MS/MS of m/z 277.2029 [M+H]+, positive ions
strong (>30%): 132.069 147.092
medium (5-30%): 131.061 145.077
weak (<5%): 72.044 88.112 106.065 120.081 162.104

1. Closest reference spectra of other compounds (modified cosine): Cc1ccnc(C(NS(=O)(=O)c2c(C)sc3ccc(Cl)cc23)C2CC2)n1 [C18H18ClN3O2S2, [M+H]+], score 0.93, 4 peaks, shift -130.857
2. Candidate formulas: C12H25FN4O2 (-1.9 ppm), C15H24N4O (+2.2 ppm), C15H32S2 (+3.9 ppm), C14H29ClN2O (-4.4 ppm); 8 CHNOPSFCl formulas within 10 ppm
3. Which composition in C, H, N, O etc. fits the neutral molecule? C15H24N4O
4. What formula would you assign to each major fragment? 147.092 C9H11N2+, 145.077 C9H9N2+, 132.069 C8H8N2+, 131.061 C8H7N2+, 88.112 C5H14N+
5. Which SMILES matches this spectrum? CCN(C(=O)NC(c1nccc(C)n1)C1CC1)C(C)C
6. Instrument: Bruker timsTOF Pro 2
7. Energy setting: 40 eV
8. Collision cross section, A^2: 167.0
